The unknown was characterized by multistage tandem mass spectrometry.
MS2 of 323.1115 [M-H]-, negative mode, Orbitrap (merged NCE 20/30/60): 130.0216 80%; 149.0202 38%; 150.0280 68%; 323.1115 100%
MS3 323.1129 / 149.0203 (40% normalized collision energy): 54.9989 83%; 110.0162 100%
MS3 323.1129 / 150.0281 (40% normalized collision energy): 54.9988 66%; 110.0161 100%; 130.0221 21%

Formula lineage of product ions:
C15H14F3N4O-, minus C11H11NO gives C4H3F3N3-
{"formula": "C15H15F3N4O", "smiles": "Nc1cn(Cc2ccc(C(=O)NC3CC3)cc2)nc1C(F)(F)F"}
